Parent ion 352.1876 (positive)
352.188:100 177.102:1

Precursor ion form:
[M+H]+
Neutral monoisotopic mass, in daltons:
351.1808
So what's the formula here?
C18H21N7O
Detected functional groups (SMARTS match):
pyridine, morpholine, pyrazole, pyrimidine
Proposed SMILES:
c1nc(NCc2ccnc(N3CCOCC3)c2)cc(-n2cc(C)cn2)n1
Identify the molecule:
6-(4-methyl-1H-pyrazol-1-yl)-N-{[2-(morpholin-4-yl)pyridin-4-yl]methyl}pyrimidin-4-amine
Instrument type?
Orbitrap ID-X
Collision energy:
20% (normalized)
